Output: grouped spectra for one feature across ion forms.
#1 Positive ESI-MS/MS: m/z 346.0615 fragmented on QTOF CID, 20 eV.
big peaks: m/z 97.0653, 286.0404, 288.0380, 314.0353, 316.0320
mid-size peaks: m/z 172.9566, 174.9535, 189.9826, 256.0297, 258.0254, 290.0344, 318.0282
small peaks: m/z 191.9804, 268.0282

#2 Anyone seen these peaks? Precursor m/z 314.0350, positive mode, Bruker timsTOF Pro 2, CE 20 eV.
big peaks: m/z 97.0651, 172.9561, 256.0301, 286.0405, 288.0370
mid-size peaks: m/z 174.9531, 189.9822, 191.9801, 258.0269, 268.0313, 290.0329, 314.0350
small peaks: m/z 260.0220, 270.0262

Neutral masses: 345.0542 from 346.0615 as [M+H]+, 345.0539 from 314.0350 as [M+H-CH3OH]+.
Anyone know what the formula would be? C15H17Cl2NO4
Can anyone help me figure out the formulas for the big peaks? from the [M+H-CH3OH]+ precursor, 286.0405 C13H14Cl2NO2+; 256.0301 C12H12Cl2NO+; 189.9822 C7H6Cl2NO+; 172.9561 C7H3Cl2O+; 97.0651 C6H9O+
Best-matching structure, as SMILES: COC(=O)C1(CNC(=O)c2cc(Cl)ccc2Cl)CCOCC1
Identify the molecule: methyl 4-{[(2,5-dichlorophenyl)formamido]methyl}oxane-4-carboxylate
